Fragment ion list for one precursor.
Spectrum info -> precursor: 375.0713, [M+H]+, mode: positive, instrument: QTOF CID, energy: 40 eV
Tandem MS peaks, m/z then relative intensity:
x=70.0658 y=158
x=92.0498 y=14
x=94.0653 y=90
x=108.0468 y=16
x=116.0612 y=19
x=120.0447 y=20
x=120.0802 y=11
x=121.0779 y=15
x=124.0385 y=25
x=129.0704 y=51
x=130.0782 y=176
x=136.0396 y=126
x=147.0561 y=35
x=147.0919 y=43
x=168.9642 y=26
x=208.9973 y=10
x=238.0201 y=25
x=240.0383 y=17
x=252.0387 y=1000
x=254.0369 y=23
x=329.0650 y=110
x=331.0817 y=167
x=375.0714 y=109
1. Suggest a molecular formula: C18H19BrN2O2
2. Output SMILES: O=C(O)c1cccnc1CN1CCC(c2ccccc2Br)CC1
